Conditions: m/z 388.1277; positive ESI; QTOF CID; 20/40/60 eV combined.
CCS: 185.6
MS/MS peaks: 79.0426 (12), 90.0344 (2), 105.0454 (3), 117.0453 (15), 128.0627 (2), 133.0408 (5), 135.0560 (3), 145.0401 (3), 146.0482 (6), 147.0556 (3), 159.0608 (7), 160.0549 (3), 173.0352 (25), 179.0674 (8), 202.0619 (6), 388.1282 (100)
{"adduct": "[M+H]+", "formula": "C20H16F3N3O2", "smiles": "O=C(c1coc(-c2cccnc2)n1)N1CCCC1(c1ccccc1)C(F)(F)F"}
